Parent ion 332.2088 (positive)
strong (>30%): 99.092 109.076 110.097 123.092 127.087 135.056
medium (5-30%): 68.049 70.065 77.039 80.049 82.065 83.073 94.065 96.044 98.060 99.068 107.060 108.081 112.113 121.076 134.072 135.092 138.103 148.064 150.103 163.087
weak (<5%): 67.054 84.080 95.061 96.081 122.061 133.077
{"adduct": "[M+H]+", "formula": "C17H25N5O2", "fragments": "135.056 C7H7N2O+; 127.087 C6H11N2O+; 110.097 C7H12N+; 109.076 C6H9N2+; 99.092 C5H11N2+", "smiles": "n1c(C(=O)NC2CCN(C3CCN(C)C3=O)CC2)cc2n1CCC2", "instrument": "Bruker timsTOF Pro 2", "collision_energy": "60 eV", "ccs": "182.8"}
